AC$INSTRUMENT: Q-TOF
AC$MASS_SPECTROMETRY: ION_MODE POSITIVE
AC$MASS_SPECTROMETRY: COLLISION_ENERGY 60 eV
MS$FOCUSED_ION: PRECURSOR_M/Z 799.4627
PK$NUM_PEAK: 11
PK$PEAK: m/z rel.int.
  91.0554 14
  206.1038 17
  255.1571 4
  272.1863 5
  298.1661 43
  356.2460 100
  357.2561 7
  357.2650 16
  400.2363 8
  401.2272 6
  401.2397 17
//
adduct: [2M+H]+
formula: C21H29N5O3
fragments: 400.2363 C21H30N5O3+; 356.2460 C20H30N5O+; 298.1661 C16H20N5O+; 206.1038 C9H12N5O+; 91.0554 C7H7+
diagnostic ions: 91.0554 = benzyl/tropylium
rdbe: 10
groups: amide, carbamate, benzene ring, piperidine
smiles: CC(C)(C)C(=O)N1CCC(c2n[nH]c(CNC(=O)OCc3ccccc3)n2)CC1
